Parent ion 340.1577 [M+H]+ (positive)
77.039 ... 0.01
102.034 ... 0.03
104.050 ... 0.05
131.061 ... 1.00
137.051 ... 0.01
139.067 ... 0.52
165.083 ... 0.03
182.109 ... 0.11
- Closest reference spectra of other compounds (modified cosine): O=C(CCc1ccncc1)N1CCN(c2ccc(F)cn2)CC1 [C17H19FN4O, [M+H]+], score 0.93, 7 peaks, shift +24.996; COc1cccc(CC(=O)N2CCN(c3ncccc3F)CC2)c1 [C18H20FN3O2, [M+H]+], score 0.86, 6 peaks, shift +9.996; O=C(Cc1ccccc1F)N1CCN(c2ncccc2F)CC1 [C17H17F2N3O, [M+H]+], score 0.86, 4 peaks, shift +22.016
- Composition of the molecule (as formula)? C18H18FN5O
- Fragment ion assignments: 182.109 C9H13FN3+; 139.067 C7H8FN2+; 131.061 C8H7N2+; 104.050 C7H6N+
- Canonical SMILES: N#Cc1ccc(NCC(=O)N2CCN(c3ccc(F)cn3)CC2)cc1
- Which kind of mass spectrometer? Bruker timsTOF Pro 2
- Energy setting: 40 eV
- CCS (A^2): 172.1
